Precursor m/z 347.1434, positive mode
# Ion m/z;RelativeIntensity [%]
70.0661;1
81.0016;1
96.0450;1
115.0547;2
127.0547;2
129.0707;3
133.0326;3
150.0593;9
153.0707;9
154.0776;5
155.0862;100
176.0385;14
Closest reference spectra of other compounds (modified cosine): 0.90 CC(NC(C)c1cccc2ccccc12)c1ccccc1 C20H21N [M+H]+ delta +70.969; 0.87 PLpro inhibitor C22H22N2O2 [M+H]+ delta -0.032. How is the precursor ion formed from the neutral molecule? [M+H]+. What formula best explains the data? C18H22N2O3S. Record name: 3-methanesulfonyl-N-[1-(naphthalen-2-yl)ethyl]pyrrolidine-1-carboxamide. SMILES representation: CC(NC(=O)N1CCC(S(C)(=O)=O)C1)c1ccc2ccccc2c1. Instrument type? Bruker timsTOF Pro 2. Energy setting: 40 eV. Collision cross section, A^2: 182.5.
